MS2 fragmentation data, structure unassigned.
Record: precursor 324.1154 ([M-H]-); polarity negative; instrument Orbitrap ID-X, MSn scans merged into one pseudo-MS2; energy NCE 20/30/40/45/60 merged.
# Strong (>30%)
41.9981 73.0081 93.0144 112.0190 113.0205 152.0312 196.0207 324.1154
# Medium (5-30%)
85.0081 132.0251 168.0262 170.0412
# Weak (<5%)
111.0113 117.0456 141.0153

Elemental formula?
C15H17F2N3O3
Please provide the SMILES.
O=C(CNC(=O)c1ccc(F)c(F)c1)NC1CCCCNC1=O
